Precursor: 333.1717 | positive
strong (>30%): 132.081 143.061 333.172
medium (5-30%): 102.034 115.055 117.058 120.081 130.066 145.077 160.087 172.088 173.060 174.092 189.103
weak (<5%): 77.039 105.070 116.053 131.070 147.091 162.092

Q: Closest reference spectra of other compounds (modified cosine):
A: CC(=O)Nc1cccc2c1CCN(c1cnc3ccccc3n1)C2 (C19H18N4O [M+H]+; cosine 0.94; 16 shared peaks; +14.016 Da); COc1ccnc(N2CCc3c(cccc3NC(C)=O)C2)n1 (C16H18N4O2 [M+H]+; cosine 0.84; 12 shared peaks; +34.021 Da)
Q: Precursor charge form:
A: [M+H]+
Q: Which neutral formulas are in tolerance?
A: C20H20N4O (+2.1 ppm), C12H24F4N4S (-4.1 ppm), C17H30ClO2P (-8.3 ppm), C12H27F2N2O4P (-9.7 ppm); 41 CHNOPSFCl formulas within 10 ppm
Q: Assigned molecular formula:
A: C20H20N4O
Q: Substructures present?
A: amide; benzene ring
Q: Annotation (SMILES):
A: c1(N2CCc3c(cccc3NC(C)=O)C2)nc2ccccc2nc1C
Q: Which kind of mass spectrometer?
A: Bruker timsTOF Pro 2
Q: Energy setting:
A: 20/40/60 eV combined
Q: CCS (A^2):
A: 173.3
